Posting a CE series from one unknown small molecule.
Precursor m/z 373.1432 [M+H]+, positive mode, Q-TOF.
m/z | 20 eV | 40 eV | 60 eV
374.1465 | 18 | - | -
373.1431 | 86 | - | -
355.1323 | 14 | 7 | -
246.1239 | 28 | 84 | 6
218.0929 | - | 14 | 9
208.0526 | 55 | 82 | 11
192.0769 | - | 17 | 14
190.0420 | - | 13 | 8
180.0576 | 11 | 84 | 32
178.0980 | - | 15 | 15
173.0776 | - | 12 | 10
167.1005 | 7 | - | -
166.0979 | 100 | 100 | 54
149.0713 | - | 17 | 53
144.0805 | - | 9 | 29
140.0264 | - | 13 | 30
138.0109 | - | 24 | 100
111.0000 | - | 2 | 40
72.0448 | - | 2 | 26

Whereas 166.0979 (C8H12N3O+) is the most intense fragment under gentle conditions, 138.0109 (C7H5ClN+) prevails under harsh ones.
Question: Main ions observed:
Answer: 355.1323 C19H20ClN4O+; 246.1239 C13H16N3O2+; 218.0929 C11H12N3O2+; 208.0526 C11H11ClNO+; 192.0769 C9H10N3O2+; 190.0420 C11H9ClN+; 180.0576 C10H11ClN+; 178.0980 C9H12N3O+
Question: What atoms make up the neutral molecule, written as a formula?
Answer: C19H21ClN4O2
Question: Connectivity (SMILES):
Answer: CN(C)C(=O)c1ccnc(NC(=O)C2CCN(c3ccccc3Cl)C2)c1
Question: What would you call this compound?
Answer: 2-[1-(2-chlorophenyl)pyrrolidine-3-amido]-N,N-dimethylpyridine-4-carboxamide
